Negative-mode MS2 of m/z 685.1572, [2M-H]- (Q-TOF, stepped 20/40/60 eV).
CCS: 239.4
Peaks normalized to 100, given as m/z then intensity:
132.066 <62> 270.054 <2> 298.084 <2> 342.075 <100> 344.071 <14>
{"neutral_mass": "343.0823", "precursor_ion": "C30H35Cl2N2O12-", "fragments": "342.075 C15H17ClNO6-; 132.066 C5H10NO3-", "formula": "C15H18ClNO6", "rdbe": "7", "groups": "carboxylic acid; amide; methoxy; benzene ring; aryl chloride", "smiles": "COCCN(CC(=O)O)C(=O)Cc1cc(Cl)c2c(c1)OCCO2"}
